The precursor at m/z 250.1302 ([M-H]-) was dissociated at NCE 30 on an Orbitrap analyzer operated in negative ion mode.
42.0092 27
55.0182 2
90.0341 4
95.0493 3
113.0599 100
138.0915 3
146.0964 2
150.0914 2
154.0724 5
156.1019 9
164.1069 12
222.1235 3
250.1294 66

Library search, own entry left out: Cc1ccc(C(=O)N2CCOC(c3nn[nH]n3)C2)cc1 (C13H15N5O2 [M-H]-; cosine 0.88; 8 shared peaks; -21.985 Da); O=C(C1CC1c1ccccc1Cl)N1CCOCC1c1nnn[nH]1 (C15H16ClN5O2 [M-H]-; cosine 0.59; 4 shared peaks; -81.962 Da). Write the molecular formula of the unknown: C11H17N5O2. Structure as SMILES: CC1(C)CC1C(=O)N1CCOC(c2nn[nH]n2)C1.
